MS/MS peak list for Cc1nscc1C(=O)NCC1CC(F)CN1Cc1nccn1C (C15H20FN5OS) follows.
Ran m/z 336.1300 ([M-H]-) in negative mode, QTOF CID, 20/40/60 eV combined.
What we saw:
316.125 100
98.007 28
336.131 11
256.144 6
217.109 3
Collision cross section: 189.0
